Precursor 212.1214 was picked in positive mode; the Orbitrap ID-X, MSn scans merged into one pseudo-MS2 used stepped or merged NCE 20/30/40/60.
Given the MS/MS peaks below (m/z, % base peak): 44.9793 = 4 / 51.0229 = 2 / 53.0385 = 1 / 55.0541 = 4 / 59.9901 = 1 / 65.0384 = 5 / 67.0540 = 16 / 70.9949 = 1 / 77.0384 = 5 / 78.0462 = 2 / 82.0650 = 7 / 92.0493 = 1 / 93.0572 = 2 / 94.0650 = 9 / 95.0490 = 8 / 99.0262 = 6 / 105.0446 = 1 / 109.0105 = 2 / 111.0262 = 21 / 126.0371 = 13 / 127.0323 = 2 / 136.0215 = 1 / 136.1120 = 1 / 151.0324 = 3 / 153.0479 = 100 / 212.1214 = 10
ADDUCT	[M+H]+
CANDIDATE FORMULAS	C10H17N3S (-0.9 ppm), C9H19ClFNO (+1.0 ppm), C8H19FNO2P (+1.8 ppm), C7H15F2N3O2 (+4.2 ppm)
FORMULA	C10H17N3S
FRAGMENTS	153.0479 C7H9N2S+, 126.0371 C6H8NS+, 67.0540 C5H7+
CLASS	Organonitrogen compounds / Amines
SMILES	CCCNC1CCc2nc(N)sc2C1
